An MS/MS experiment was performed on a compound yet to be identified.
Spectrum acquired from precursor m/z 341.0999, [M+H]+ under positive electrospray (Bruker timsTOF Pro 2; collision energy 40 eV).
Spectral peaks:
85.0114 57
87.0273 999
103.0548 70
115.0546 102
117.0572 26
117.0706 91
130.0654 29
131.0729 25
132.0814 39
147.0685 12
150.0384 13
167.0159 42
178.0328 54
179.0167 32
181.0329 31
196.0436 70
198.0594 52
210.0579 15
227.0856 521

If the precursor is [M+H]+, then M = 341.0999 - 1.0073 = 340.0926 Da.
For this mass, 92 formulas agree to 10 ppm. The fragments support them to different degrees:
C10H15F3N6O2S -0.9 ppm, 99%
C11H19F2N4O2PS -2.4 ppm, 99%
C13H14F2N6OS +2.5 ppm, 100%
C15H20N2O3S2 +3.2 ppm, 100%
Tie-break: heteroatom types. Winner C15H20N2O3S2 (+3.2 ppm, RDBE 7); runner-up C13H14F2N6OS needs more element kinds.
Taking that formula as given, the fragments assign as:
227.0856 C10H15N2O2S+, loss of C5H6OS
198.0594 C9H12NO2S+, loss of C6H9NOS
196.0436 C9H10NO2S+, loss of C6H11NOS
178.0328 C9H8NOS+, loss of C6H13NO2S
117.0706 C9H9+, loss of C6H12N2O3S2
115.0546 C9H7+, loss of C6H14N2O3S2
103.0548 C8H7+, loss of C7H14N2O3S2
87.0273 C4H7S+, loss of C11H14N2O3S
85.0114 C4H5S+, loss of C11H16N2O3S
Here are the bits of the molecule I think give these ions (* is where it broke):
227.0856 *N1CCc2c(cccc2S(=O)(=O)NC)C1
87.0273 *C1CCSC1
85.0114 *C1CCSC1
The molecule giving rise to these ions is CNS(=O)(=O)c1cccc2c1CCN(C(=O)C1CCSC1)C2 (C15H20N2O3S2).
